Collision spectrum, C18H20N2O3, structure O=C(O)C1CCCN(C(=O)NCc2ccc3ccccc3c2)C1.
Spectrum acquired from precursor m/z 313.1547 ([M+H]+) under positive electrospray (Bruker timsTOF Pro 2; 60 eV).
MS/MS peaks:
- Intense (>30%): 84.081 [C5H10N+], 115.055, 141.071 [C11H9+]
- Faint (<5%): 112.076 [C6H10NO+]
